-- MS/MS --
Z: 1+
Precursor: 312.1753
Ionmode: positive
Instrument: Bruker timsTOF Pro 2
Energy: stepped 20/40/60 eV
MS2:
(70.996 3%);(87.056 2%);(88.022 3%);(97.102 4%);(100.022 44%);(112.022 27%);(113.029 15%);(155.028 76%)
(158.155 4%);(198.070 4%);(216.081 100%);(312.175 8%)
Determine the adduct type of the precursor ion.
[M+H]+
Composition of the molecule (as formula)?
C15H25N3O2S
Give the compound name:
3-[(2-methyl-1,3-thiazol-5-yl)methyl]-1-{2-[(2-methylcyclohexyl)oxy]ethyl}urea
Which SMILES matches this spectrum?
Cc1ncc(CNC(=O)NCCOC2CCCCC2C)s1
